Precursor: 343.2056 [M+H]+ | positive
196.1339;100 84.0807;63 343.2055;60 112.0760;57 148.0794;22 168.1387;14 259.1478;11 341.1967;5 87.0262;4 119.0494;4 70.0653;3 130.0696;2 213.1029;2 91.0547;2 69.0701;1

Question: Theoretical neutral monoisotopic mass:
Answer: 342.1977
Question: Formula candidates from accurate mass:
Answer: C17H30N2O3S (+1.8 ppm), C12H25F3N6O2 (-2.3 ppm), C16H32ClFO4 (+2.9 ppm), C14H26N6O4 (-9.4 ppm), C22H30OS (-10.0 ppm); 37 CHNOPSFCl formulas within 10 ppm
Question: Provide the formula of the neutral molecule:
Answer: C17H30N2O3S
Question: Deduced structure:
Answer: CCC(C)C(=O)N1CCCC(C(=O)N2CCS(=O)C(C)C2C)C1
Question: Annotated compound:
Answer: 2,3-dimethyl-4-[1-(2-methylbutanoyl)piperidine-3-carbonyl]-1lambda4-thiomorpholin-1-one
Question: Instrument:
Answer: Bruker timsTOF Pro 2
Question: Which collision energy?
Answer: stepped 20/40/60 eV
Question: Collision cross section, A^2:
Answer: 175.5
